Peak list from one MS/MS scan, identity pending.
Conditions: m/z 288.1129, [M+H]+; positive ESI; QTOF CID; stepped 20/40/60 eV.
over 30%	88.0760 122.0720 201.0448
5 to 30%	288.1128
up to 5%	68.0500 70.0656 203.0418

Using [M+H]+, the arithmetic 288.1129 - 1.0073 gives 287.1056 Da for M.
32 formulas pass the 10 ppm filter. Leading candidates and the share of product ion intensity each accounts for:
C10H14F5N3O -0.3 ppm, 98%
C8H11F2N9O +0.6 ppm, 98%
C18H13N3O -0.8 ppm, 98%
C10H17N5O3S +1.4 ppm, 98%
C11H10FN9 +4.5 ppm, 98%
Equally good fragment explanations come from C10H17N5O3S and C18H13N3O. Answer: C10H17N5O3S, with +1.4 ppm error and RDBE 5.
Fragment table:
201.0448 C6H9N4O2S+, loss of morpholine (C4H9NO)
122.0720 C6H8N3+, loss of C4H10N2O3S
88.0760 C4H10NO+, loss of C6H8N4O2S
68.0500 C4H6N+, loss of C6H12N4O3S
Rough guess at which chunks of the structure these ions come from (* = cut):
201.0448 *S(=O)(=O)NC1CCCn2ncnc21
122.0720 *C1CCCn2ncnc21
88.0760 *N1CCOCC1
Compound: O=S(=O)(NC1CCCn2ncnc21)N1CCOCC1; Formula: C10H17N5O3S
